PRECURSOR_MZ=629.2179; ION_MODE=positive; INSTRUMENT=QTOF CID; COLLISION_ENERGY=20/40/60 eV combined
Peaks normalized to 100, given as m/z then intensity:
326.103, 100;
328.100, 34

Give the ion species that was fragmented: [2M+Na]+. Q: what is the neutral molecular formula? C16H18ClN3O.
